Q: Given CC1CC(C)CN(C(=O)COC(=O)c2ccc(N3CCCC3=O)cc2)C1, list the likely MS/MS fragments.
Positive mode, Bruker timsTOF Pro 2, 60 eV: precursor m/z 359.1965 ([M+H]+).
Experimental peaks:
- [91.0540,7] <C7H7+>
- [104.0497,22] <C7H6N+>
- [105.0568,14]
- [115.0544,14] <C9H7+>
- [117.0576,22] <C8H7N+>
- [120.0448,26] <C7H6NO+>
- [130.0654,7] <C9H8N+>
- [131.0729,10] <C9H9N+>
- [132.0447,26] <C8H6NO+>
- [132.0809,12] <C9H10N+>
- [160.0761,86] <C10H10NO+>
- [188.0712,100] <C11H10NO2+>
Collision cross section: 195.4
